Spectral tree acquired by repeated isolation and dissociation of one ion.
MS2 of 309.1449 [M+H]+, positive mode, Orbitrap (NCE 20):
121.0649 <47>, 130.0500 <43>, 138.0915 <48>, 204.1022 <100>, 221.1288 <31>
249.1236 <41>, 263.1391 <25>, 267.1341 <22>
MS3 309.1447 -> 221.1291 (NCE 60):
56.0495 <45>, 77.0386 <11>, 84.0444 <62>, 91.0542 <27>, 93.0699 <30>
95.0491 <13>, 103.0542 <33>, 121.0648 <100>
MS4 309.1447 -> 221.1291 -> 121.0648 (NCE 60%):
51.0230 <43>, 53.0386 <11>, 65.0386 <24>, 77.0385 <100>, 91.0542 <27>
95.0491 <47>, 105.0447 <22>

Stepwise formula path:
C15H21N2O5+ -(C3H4O3)-> C12H17N2O2+ -(C4H8N2O)-> C8H9O+
- What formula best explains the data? C15H20N2O5
- Chemical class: Benzenoids > Phenols > 1-hydroxy-2-unsubstituted benzenoids
- Write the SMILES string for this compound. C(CC(=O)O)C(NC(C)=O)C(=O)NCCc1ccc(O)cc1
